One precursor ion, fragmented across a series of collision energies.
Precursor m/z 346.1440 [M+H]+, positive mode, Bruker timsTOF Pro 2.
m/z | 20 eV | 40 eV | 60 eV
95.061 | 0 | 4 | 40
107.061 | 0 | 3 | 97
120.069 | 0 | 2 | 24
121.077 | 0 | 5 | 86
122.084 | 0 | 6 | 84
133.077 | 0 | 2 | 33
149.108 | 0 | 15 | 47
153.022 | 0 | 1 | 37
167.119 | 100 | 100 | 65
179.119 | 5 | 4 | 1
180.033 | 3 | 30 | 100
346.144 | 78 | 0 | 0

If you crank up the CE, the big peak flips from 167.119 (C9H15N2O+) to 180.033 (C8H7ClN3+).
1. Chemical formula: C17H20ClN5O
2. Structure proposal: Cc1c(Cl)cnc(NCC2CCCOC2c2nccn2C)c1C#N
